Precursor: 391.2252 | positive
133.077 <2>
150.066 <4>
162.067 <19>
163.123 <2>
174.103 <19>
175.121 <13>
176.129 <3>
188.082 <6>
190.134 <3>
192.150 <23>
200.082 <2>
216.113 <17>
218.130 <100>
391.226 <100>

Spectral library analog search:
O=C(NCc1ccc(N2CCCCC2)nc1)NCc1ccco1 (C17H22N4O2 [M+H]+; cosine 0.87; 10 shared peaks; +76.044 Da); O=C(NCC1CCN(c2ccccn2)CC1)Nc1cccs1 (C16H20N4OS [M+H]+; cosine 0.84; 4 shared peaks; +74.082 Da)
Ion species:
[M+H]+
Formula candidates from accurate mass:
C20H35ClO5 (+1.6 ppm), C22H26N6O (+2.9 ppm), C14H30N8O3S (+4.5 ppm), C20H36Cl2N2O (-6.5 ppm); 62 CHNOPSFCl formulas within 10 ppm
What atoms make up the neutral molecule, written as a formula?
C22H26N6O
Fragment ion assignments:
218.130 C12H16N3O+; 216.113 C12H14N3O+; 192.150 C11H18N3+; 188.082 C10H10N3O+; 176.129 C11H16N2+; 174.103 C10H12N3+; 162.067 C8H8N3O+; 150.066 C7H8N3O+
Report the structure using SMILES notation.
Cn1cc(-c2ccccc2)c(NC(=O)NCc2ccnc(N3CCCCC3)c2)n1
Instrument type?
Bruker timsTOF Pro 2
Collision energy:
stepped 20/40/60 eV
Collision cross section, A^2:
207.8
